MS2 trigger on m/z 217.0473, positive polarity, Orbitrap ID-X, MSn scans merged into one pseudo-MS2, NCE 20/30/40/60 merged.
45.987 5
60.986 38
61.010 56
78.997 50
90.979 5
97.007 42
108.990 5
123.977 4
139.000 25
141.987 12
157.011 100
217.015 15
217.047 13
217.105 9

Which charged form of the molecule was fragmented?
[M+Na]+
Neutral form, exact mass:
194.0579
Which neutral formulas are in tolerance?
C10H10O4 (+0.9 ppm), C8H12F2OS (+2.0 ppm)
From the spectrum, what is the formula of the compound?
C10H10O4
Any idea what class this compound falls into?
Organoheterocyclic compounds > Isocoumarans
Natural-product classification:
Polyketides / Cyclic polyketides
Canonical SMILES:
COc1cc2c(c(OC)c1)C(=O)OC2
Proposed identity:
5,7-Dimethoxyphthalide
Organisms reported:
Helichrysum italicum
